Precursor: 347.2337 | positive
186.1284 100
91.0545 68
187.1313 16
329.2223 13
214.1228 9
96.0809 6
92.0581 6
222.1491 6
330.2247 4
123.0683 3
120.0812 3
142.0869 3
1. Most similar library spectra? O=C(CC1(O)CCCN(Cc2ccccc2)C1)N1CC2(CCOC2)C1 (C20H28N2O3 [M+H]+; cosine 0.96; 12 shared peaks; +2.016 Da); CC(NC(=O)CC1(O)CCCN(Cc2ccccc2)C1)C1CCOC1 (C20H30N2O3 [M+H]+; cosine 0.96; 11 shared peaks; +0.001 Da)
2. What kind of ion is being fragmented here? [M+H]+
3. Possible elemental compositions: C20H30N2O3 (+2.3 ppm), C10H28F2N8O3 (+3.4 ppm), C15H31ClN6O (+4.7 ppm); 19 CHNOPSFCl formulas within 10 ppm
4. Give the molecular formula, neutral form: C20H30N2O3
5. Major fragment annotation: 329.2223 C20H29N2O2+; 214.1228 C14H16NO+; 186.1284 C13H16N+; 96.0809 C6H10N+; 91.0545 C7H7+
6. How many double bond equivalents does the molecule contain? 7
7. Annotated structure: CC1CC(O)CN(C(=O)CC2(O)CCCN(Cc3ccccc3)C2)C1
8. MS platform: Bruker timsTOF Pro 2
9. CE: 40 eV
10. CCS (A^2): 184.6
